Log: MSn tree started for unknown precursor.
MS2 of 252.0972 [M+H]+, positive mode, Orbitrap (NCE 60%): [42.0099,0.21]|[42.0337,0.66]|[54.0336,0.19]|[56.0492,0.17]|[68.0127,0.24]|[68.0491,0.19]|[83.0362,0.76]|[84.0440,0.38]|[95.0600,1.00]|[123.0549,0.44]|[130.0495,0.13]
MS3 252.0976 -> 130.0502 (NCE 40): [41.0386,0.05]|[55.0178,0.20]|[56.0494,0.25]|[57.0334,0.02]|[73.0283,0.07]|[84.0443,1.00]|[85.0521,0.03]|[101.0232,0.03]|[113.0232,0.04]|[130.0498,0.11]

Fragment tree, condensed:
C11H14N3O4+ -(C6H6N2O)-> C5H8NO3+
1. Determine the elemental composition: C11H13N3O4
2. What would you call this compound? (6-methyl-4-oxo-1,4-dihydropyridazin-3-yl)methyl 5-oxopyrrolidine-3-carboxylate
3. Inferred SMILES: C1NC(=O)CC1C(=O)OCc1n[nH]c(C)cc1=O
